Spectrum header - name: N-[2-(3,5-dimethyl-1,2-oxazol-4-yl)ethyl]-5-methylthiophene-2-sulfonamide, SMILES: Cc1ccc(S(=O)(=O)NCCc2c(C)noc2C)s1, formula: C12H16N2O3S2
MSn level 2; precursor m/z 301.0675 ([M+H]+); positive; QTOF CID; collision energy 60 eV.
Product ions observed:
67.042 = 8 [C4H5N+]
69.034 = 7
82.066 = 61 [C5H8N+]
85.011 = 100 [C4H5S+]
97.011 = 42 [C5H5S+]
97.077 = 16 [C5H9N2+]
113.006 = 60
160.973 = 8 [C5H5O2S2+]
